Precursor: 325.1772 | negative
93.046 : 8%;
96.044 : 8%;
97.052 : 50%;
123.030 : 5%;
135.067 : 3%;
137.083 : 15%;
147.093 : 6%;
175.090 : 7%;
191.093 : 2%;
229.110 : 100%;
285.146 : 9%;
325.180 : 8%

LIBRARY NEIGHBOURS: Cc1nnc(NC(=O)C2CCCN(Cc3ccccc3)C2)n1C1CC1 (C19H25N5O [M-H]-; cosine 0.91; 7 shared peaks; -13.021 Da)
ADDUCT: [M-H]-
CANDIDATE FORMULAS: C16H32ClFOS (-0.5 ppm), C17H22N6O (-3.2 ppm), C19H25F3O (-3.9 ppm); 32 CHNOPSFCl formulas within 10 ppm
FORMULA: C17H22N6O
SMILES: Cc1nnc(NC(=O)C2CN(c3ccccn3)CC2C)n1C1CC1
INSTRUMENT: Bruker timsTOF Pro 2
COLLISION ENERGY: 40 eV
CCS: 185.3
